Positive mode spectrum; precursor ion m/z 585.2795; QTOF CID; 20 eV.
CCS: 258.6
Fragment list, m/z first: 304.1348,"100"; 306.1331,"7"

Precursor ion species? [2M+Na]+. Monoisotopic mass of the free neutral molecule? 281.1449. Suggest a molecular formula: C15H23NO2S. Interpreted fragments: 304.1348 C15H23NNaO2S+.
